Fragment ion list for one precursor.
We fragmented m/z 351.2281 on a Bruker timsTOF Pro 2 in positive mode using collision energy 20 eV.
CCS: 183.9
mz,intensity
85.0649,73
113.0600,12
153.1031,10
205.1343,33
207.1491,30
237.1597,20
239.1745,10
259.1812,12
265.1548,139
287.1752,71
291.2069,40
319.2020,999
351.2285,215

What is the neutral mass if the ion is [M+H]+? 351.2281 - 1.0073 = 350.2208 Da.
A 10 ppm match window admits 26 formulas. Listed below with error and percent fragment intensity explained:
C19H30N2O4 +0.8 ppm, 94%
C14H31ClN6O2 +3.2 ppm, 91%
C13H31N6O3P +3.7 ppm, 94%
Tie-break: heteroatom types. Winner C19H30N2O4 (+0.8 ppm, RDBE 6); runner-up C13H31N6O3P needs more element kinds.
Formulas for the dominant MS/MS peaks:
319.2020 C18H27N2O3+, loss of methanol (CH4O)
291.2069 C17H27N2O2+, loss of C2H4O2
287.1752 C17H23N2O2+, loss of C2H8O2
265.1548 C14H21N2O3+, loss of C5H10O
85.0649 C5H9O+, loss of C14H22N2O3
The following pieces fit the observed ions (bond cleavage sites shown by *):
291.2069 *C(C(=O)N1CC2CCCN(C(=O)C(*)C3CC3)C2C1)C1CC1
287.1752 *C(C(=O)N1CC2CCCN(C(=O)C(*)C3CC3)C2C1)C1CC1
Output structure COC(C(=O)N1CC2CCCN(C(=O)C(OC)C3CC3)C2C1)C1CC1, formula C19H30N2O4.
Be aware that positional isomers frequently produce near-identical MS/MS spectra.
